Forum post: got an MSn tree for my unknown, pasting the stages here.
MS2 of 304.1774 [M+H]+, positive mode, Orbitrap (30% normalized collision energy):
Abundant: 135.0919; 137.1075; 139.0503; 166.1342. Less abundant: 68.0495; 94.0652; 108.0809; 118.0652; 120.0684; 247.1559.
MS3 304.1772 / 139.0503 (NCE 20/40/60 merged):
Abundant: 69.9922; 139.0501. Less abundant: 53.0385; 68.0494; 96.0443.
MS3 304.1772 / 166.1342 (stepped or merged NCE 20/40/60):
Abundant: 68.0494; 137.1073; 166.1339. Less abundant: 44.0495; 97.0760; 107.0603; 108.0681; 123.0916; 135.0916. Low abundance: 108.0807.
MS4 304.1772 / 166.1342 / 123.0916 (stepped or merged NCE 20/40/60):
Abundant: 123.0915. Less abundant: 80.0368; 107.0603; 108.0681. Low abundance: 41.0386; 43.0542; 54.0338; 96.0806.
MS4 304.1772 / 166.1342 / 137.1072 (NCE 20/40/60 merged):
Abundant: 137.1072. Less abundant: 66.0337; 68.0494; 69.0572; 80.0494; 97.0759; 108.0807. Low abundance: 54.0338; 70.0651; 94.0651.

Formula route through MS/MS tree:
C15H22N5O2+, minus C9H15N3 gives C6H7N2O2+
C15H22N5O2+, minus C6H6N2O2 gives C9H16N3+, minus C2H5N gives C7H11N2+
C15H22N5O2+, minus C6H6N2O2 gives C9H16N3+, minus CH3N gives C8H13N2+
Best-fit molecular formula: C15H21N5O2. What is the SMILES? Cc1nc(NC(=O)N(C)Cc2cnc(C(C)C)nc2)oc1C.
